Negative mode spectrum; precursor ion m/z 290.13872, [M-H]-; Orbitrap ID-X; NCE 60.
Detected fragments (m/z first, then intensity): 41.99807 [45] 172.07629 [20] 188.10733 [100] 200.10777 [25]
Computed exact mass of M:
291.1471
What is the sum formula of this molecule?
C16H21NO4
Unsaturation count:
7
Structure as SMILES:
O=C(O)CCN(Cc1ccccc1)C(=O)C1CCOCC1
